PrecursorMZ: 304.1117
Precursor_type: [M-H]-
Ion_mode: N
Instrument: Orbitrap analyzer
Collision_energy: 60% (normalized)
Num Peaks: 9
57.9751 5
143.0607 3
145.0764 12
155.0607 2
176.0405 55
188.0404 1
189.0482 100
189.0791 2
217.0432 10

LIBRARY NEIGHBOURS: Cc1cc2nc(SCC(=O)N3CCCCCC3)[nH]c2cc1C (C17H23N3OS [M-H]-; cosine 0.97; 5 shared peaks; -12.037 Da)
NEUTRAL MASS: 305.1198
FORMULA: C15H19N3O2S
FRAGMENTS: 217.0432 C11H9N2OS-; 189.0482 C10H9N2S-; 176.0405 C9H8N2S-; 145.0764 C9H9N2-; 143.0607 C9H7N2-; 57.9751 CNS-
RDBE: 8
GROUPS: amide, thioether, benzene ring, morpholine, imidazole
SMILES: n1c(SCC(=O)N2CCOCC2)[nH]c2ccc(C)c(C)c12
